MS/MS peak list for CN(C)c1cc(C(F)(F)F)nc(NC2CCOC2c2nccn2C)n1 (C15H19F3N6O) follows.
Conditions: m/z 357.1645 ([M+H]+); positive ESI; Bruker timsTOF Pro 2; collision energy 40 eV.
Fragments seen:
339.1540 (65, C15H18F3N6+), 327.1529 (19, C14H18F3N6+), 324.1305 (9, C14H15F3N6+), 294.0966 (14, C13H11F3N5+), 275.1109 (18, C11H14F3N4O+), 257.1013 (10, C11H12F3N4+), 219.0861 (10, C8H10F3N4+), 207.0856 (15, C7H10F3N4+), 151.0871 (100, C8H11N2O+), 133.0763 (35, C8H9N2+), 123.0920 (42, C7H11N2+), 123.0554 (14, C6H7N2O+), 121.0762 (15, C7H9N2+), 109.0762 (10, C6H9N2+), 109.0396 (14, C5H5N2O+), 83.0604 (9, C4H7N2+)
CCS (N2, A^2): 176.7
